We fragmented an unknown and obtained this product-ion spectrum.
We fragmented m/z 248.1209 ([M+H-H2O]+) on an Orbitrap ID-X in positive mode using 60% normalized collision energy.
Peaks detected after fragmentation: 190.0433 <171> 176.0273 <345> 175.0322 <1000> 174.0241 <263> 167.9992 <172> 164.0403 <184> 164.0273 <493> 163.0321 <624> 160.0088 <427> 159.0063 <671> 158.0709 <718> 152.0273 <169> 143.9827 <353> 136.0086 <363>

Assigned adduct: [M+H-H2O]+. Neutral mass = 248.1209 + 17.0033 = 265.1242 Da.
Within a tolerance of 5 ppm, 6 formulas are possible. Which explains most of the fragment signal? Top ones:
C12H21ClFNO2 -1.1 ppm, 27%
C10H17F2N3O3 +1.5 ppm, 0%
C13H19N3OS -2.6 ppm, 77%
C15H20ClNO +3.2 ppm, 0%
C14H20NO2P +3.9 ppm, 0%
C13H19N3OS (-2.6 ppm, RDBE 6) gives the best fit to the product ions.
My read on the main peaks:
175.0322 C9H7N2S+, loss of C4H11N
164.0273 C7H6N3S+, loss of C6H12
163.0321 C8H7N2S+, loss of C5H11N
160.0088 C8H4N2S+, loss of C5H14N
136.0086 C6H4N2S+, loss of C7H14N
So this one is 4,4-dimethyl-1-({thieno[3,2-d]pyrimidin-4-yl}amino)pentan-2-ol, C13H19N3OS, with SMILES CC(C)(C)CC(O)CNc1ncnc2ccsc12.
